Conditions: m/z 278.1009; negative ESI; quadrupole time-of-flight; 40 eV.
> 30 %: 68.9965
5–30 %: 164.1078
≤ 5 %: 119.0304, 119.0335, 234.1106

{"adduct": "[M-H]-", "candidate_formulas": "C12H16F3NO3 (-0.2 ppm), C6H17F3N5O2P (+3.5 ppm), C9H17N3O7 (+5.5 ppm); 23 CHNOPSFCl formulas within 10 ppm", "formula": "C12H16F3NO3", "precursor_ion": "C12H15F3NO3-", "neutral_losses": "CO2 (carbon dioxide) to 234.1106", "groups": "carboxylic acid; amide; trifluoromethyl", "smiles": "O=C(O)C1CC1C(=O)NC(C1CCCC1)C(F)(F)F"}
